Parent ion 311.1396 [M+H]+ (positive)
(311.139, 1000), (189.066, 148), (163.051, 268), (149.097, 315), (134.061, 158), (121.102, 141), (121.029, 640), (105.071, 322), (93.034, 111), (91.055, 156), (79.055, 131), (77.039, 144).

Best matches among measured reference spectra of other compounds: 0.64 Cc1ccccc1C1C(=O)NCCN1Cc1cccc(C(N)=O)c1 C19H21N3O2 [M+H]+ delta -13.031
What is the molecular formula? C18H18N2O3
Assign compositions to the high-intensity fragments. 163.051 C8H7N2O2+; 149.097 C10H13O+; 105.071 C8H9+
Neutral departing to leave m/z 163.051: C10H12O
Substructure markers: 77.039 = phenyl
Substructures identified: benzene ring
SMILES: Cc1cc(C)cc(OCCOc2ccc(-c3nnco3)cc2)c1
Instrument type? Bruker timsTOF Pro 2
Which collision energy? 20/40/60 eV combined
CCS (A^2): 180.3
